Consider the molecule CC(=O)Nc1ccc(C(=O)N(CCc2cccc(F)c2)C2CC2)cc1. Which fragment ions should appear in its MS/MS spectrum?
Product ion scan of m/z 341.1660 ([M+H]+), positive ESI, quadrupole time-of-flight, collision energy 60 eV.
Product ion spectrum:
m/z,Abund,annotation
120.0449,100,C7H6NO+
92.0501,51,
103.0549,5,
121.0291,5,
Ion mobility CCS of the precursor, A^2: 180.0
